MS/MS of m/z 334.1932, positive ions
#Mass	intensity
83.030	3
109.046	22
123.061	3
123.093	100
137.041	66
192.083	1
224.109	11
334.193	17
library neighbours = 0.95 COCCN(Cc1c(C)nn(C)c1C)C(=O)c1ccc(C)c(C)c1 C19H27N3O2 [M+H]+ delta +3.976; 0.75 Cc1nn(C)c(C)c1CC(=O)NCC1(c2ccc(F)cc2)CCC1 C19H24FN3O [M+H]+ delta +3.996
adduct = [M+H]+
formula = C18H24FN3O2
smiles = COCCN(Cc1c(C)nn(C)c1C)C(=O)c1ccc(C)c(F)c1
name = 3-fluoro-N-(2-methoxyethyl)-4-methyl-N-[(1,3,5-trimethyl-1H-pyrazol-4-yl)methyl]benzamide
instrument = Bruker timsTOF Pro 2
collision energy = stepped 20/40/60 eV
ccs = 183.6
